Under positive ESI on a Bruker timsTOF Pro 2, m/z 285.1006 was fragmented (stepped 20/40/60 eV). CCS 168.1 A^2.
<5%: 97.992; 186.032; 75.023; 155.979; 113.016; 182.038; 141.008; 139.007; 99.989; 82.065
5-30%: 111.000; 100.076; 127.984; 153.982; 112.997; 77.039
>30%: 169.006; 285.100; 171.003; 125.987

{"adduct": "[M+H]+", "neutral_mass": "284.0928", "precursor_ion": "C13H18ClN2O3+", "formula": "C13H17ClN2O3", "smiles": "COc1ccc(Cl)cc1C(=O)NCC1CNCCO1"}
